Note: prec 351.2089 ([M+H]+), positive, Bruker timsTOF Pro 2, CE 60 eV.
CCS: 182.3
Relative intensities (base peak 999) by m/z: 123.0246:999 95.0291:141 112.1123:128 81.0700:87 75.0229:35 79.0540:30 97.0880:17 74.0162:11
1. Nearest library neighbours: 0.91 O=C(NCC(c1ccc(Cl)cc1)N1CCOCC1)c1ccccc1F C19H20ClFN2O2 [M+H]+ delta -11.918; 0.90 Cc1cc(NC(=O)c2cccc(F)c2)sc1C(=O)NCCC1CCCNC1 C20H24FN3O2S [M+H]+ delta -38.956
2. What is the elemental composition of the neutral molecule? C19H27FN2O3
3. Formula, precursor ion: C19H28FN2O3+
4. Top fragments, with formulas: 123.0246 C7H4FO+; 112.1123 C7H14N+; 95.0291 C6H4F+; 81.0700 C6H9+; 79.0540 C6H7+; 75.0229 C6H3+
5. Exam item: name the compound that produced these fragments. 2-[(2-fluorophenyl)formamido]-N-[(1-hydroxycyclopentyl)methyl]-N,3-dimethylbutanamide
6. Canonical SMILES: CC(C)C(NC(=O)c1ccccc1F)C(=O)N(C)CC1(O)CCCC1
